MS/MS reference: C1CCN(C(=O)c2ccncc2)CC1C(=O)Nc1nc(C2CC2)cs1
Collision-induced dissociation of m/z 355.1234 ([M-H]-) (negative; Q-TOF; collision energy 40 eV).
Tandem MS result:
78.034 [93] / 105.045 [109] / 122.024 [121] / 139.033 [1000] / 147.056 [490] / 189.104 [65] / 257.104 [802] / 355.122 [177]
CCS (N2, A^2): 186.3
